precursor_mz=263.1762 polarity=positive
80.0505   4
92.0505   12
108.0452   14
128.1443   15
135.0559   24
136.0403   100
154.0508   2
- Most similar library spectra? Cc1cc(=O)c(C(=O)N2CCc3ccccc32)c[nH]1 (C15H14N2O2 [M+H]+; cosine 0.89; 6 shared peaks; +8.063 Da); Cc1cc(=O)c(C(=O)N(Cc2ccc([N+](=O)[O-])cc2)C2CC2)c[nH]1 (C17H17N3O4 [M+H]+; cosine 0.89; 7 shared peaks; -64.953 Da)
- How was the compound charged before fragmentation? [M+H]+
- Candidate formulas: C12H23FN2O3 (-1.3 ppm), C15H22N2O2 (+3.0 ppm), C13H27O3P (-3.3 ppm), C14H27ClO2 (-3.9 ppm), C10H23ClN6 (+6.3 ppm); 8 CHNOPSFCl formulas within 10 ppm
- What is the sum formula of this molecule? C15H22N2O2
- Identify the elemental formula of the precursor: C15H23N2O2+
- RDBE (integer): 6
- Deduced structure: C1CCCC(CC)N(C(=O)c2cncc(C)c2O)C1
- Instrument: Bruker timsTOF Pro 2
- Energy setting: 40 eV
- Collision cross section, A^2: 162.0
